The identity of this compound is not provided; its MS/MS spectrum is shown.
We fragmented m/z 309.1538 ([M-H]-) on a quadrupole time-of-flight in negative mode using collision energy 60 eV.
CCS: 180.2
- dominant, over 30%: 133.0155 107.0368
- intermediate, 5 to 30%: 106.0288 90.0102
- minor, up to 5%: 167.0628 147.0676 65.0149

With [M-H]- as the ion type, we get M = 309.1538 + 1.0073 = 310.1611.
The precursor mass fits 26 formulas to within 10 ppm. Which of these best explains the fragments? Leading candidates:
C10H18N10O2 -1.1 ppm, 99%
C15H20F2N4O +1.8 ppm, 100%
C13H25F2N2O2P -3.5 ppm, 95%
C14H25ClF2N2O -4.1 ppm, 95%
C14H22N4O4 -9.8 ppm, 99%
Taking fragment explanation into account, C15H20F2N4O ranks highest (+1.8 ppm; RDBE 7).
Identify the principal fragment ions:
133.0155 C5HN4O-, loss of C10H18F2
107.0368 C4H3N4-, loss of C11H16F2O
90.0102 C4N3-, loss of C11H19F2NO
Substructure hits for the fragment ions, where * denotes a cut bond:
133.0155 *C(=O)Nc1nn(*)cc1C#N
107.0368 *Nc1nn(*)cc1C#N
90.0102 *c1nn(*)cc1C#N
We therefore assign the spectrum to CC(C)(C)n1cc(C#N)c(NC(=O)C2CCC(F)(F)CC2)n1, a compound of formula C15H20F2N4O.
